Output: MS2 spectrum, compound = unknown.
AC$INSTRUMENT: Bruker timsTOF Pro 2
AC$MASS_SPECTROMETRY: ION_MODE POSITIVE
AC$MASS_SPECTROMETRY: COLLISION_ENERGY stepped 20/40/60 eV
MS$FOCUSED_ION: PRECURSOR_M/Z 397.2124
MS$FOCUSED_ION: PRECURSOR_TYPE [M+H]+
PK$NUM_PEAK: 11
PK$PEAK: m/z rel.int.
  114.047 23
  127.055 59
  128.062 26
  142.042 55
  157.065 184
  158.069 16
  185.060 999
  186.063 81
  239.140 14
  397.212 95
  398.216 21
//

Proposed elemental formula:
C23H28N2O4
Predicted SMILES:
c1cc(C(=O)N2CCCC(C(=O)N3CCOC(C)C3)C2)c2ccccc2c1OC
